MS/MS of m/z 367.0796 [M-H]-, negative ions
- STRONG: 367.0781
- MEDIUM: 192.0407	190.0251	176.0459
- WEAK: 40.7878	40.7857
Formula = C16H12N6O5
Fragments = 192.0407 C8H6N3O3-, 190.0251 C8H4N3O3-, 176.0459 C8H6N3O2-
Class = Benzimidazoles
Groups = nitro, benzene ring, imidazole
Smiles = O=[N+]([O-])c1ccc2nc(COCc3nc4ccc([N+](=O)[O-])cc4[nH]3)[nH]c2c1
Instrument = Orbitrap ID-X
Collision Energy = NCE 20
